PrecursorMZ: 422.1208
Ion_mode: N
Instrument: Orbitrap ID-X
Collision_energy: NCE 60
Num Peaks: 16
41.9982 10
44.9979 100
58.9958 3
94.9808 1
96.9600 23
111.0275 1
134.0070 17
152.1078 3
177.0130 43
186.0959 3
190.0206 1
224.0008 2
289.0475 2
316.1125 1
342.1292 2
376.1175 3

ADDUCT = [M+HCOO]-
FORMULA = C18H23N3O2S2
SMILES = O=C(NCC1(N2CCOCC2)CCSCC1)c1ccc2ncsc2c1
